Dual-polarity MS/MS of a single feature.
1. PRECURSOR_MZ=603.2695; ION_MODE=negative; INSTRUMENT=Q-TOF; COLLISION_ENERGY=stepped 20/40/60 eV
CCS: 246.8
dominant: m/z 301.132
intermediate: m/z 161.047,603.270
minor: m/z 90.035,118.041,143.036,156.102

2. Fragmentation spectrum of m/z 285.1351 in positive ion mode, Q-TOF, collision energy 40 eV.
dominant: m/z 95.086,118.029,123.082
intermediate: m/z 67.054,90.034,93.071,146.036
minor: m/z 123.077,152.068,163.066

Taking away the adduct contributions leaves 302.1384 from 603.2695 as [2M-H]-, 302.1384 from 285.1351 as [M+H-H2O]+.
Formula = C15H18N4O3
Fragments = from the [M+H-H2O]+ precursor, 146.036 C7H4N3O+; 123.082 C8H11O+; 95.086 C7H11+; 93.071 C7H9+; 67.054 C5H7+
Smiles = O=C(O)C1CCCCC1(C)NC(=O)c1ccc2[nH]nnc2c1
Name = 2-(1H-1,2,3-benzotriazole-5-amido)-2-methylcyclohexane-1-carboxylic acid
